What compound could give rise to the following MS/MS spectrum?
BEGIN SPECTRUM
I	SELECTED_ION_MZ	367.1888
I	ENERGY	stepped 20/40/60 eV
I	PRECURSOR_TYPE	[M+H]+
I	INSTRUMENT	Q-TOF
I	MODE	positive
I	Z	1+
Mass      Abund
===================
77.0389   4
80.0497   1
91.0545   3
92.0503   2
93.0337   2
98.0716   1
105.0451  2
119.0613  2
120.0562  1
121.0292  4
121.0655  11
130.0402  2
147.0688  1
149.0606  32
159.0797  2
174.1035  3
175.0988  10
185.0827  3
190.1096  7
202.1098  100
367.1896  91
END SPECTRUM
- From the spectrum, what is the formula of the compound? C19H22N6O2
- Predicted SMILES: CCOc1cccc(C(=O)N2Cc3c[nH]nc3C(c3nnc(CC)[nH]3)C2)c1
